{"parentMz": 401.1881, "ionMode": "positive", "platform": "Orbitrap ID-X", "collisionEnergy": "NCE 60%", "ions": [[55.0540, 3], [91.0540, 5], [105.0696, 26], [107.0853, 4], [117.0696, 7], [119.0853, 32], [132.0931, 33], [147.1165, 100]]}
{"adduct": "[M+H]+", "formula": "C22H28N2O3S", "smiles": "CC(C)(C)c1ccc(CN(C(=O)Nc2ccccc2)C2CCS(=O)(=O)C2)cc1"}
